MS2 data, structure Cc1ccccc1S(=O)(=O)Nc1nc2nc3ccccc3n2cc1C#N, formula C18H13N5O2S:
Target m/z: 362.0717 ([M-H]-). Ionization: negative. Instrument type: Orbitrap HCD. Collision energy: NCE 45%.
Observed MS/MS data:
64.006, 3
90.009, 100
142.040, 47
207.054, 36 <C11H5N5->
208.062, 44 <C11H6N5->
362.072, 9 <C18H12N5O2S->
